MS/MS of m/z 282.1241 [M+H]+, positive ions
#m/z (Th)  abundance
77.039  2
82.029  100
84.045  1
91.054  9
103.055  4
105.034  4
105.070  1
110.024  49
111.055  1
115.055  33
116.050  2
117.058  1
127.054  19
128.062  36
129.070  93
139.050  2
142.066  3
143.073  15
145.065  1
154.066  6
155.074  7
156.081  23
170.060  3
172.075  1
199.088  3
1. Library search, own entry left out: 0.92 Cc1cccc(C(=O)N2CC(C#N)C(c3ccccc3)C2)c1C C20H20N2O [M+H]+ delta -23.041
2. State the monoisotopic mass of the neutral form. 281.1164
3. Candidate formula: C16H15N3O2
4. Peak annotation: 129.070 C10H9+; 110.024 C5H4NO2+; 82.029 C4H4NO+
5. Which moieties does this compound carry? amide; nitrile; benzene ring; pyrrolidine
6. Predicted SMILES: Cc1cc(C(=O)N2CC(C#N)C(c3ccccc3)C2)on1
7. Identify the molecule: (3S,4R)-1-(3-methyl-1,2-oxazole-5-carbonyl)-4-phenylpyrrolidine-3-carbonitrile
8. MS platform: Bruker timsTOF Pro 2
9. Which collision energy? 40 eV
10. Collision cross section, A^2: 169.8
